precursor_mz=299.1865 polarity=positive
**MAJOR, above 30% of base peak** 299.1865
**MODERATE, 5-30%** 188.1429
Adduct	[M+H]+
Formula	C17H22N4O
Fragments	188.1429 C13H18N+
Rdbe	9
Smiles	C1CN(CCc2ccccc2)CCC1NC(=O)c1ccn[nH]1
Instrument	Orbitrap ID-X
Collision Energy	NCE 15%
